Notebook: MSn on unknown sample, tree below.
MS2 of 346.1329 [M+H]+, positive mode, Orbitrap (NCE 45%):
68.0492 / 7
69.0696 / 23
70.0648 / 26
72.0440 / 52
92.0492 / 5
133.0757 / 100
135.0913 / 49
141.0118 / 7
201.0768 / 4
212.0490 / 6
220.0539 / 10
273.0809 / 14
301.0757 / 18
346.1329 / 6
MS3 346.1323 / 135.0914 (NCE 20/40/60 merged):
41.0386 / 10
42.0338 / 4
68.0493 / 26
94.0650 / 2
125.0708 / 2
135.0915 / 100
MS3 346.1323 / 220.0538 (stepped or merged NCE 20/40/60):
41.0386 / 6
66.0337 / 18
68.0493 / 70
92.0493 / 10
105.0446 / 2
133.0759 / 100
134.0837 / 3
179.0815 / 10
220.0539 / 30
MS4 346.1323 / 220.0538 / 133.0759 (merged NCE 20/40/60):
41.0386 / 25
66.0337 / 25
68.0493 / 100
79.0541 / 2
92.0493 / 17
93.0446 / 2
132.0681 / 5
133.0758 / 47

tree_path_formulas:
C16H20N5O2S+, minus C8H9N3O2S gives C8H11N2+
Formula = C16H19N5O2S
Smiles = Cc1cc(C(=O)Nc2nc(C)c(C(=O)N(C)C)s2)nc(C2CC2)n1
